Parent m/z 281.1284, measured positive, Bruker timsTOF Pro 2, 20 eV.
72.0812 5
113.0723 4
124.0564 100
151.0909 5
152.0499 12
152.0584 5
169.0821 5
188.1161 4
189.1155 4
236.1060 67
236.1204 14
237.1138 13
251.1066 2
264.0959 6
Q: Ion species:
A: [M+H]+
Q: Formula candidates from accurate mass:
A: C9H20N4O4S (+2.1 ppm), C14H17FN2O3 (-4.3 ppm), C15H21O3P (-6.1 ppm), C11H18F2N2O4 (-8.4 ppm); 24 CHNOPSFCl formulas within 10 ppm
Q: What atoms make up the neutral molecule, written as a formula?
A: C14H17FN2O3
Q: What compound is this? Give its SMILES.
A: C(N)(=O)C(NC(=O)C1CCOC1C)c1ccc(F)cc1
